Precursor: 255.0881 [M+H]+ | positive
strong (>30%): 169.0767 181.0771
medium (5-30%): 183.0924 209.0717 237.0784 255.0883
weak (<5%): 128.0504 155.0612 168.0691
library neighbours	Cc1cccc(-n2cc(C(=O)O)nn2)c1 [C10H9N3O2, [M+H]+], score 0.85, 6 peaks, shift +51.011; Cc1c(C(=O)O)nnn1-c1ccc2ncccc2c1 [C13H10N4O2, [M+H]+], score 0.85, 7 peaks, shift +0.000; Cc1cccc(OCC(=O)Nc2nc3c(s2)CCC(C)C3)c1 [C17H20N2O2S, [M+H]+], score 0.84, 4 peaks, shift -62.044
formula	C13H10N4O2
fragments	237.0784 C13H9N4O+
neutral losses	H2O (water) to 237.0784
rdbe	11
smiles	Cc1c(C(=O)O)nnn1-c1cccc2cccnc12
instrument	Bruker timsTOF Pro 2
collision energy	20 eV
ccs	153.9
